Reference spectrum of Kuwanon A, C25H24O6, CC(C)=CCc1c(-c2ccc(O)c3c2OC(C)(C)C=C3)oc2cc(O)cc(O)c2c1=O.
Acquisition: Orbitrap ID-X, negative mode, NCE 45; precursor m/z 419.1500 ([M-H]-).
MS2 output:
1) (231.0653,100)
2) (175.0756,20)
3) (335.0553,15)
4) (243.0654,10)
5) (125.0237,9)
6) (350.0787,8)
7) (187.0756,8)
8) (151.0029,7)
9) (349.0711,6)
10) (419.1494,4)
11) (152.0107,4)
12) (321.0760,3)
